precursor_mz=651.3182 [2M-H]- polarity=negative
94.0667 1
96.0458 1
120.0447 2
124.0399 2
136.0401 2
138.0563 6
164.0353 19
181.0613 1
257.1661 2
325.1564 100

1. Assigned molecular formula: C19H22N2O3
2. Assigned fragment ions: 325.1564 C19H21N2O3-; 164.0353 C8H6NO3-; 138.0563 C7H8NO2-
3. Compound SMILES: Oc1cc(C)n(CC(=O)NC2(C)CCCc3ccccc32)c(=O)c1
4. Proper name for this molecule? 2-(4-hydroxy-6-methyl-2-oxo-1,2-dihydropyridin-1-yl)-N-(1-methyl-1,2,3,4-tetrahydronaphthalen-1-yl)acetamide
5. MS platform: Bruker timsTOF Pro 2
6. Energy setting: 60 eV
7. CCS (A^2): 256.2
